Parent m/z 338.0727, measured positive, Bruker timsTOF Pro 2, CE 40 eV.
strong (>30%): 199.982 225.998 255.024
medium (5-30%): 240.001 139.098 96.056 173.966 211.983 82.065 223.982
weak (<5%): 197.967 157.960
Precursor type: [M+H]+
Loss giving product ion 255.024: C3H5N3
State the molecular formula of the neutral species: C12H16BrN7
Rings/DBs: 8
Structure, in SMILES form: Cc1nc(CN2CCN(c3ncc(Br)cn3)CC2)n[nH]1
Annotated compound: 5-bromo-2-{4-[(5-methyl-1H-1,2,4-triazol-3-yl)methyl]piperazin-1-yl}pyrimidine
